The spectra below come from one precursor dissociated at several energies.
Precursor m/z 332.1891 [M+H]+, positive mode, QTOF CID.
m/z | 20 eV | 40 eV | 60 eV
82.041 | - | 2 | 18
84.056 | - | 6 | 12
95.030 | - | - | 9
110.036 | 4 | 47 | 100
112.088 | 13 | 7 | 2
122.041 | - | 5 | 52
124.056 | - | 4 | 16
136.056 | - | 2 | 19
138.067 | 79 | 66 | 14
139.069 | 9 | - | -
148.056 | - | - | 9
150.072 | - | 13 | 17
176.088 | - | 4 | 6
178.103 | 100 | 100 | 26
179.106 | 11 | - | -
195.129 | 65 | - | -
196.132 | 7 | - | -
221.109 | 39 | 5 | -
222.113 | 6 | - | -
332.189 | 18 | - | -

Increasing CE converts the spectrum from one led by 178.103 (C11H13FN+) to one led by 110.036 (C4H4N3O+).
Top-ranked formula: C17H22FN5O
2D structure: CCn1nccc1NC(=O)NC1CCCN(c2ccccc2F)C1
Which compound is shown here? 3-(1-ethyl-1H-pyrazol-5-yl)-1-[1-(2-fluorophenyl)piperidin-3-yl]urea
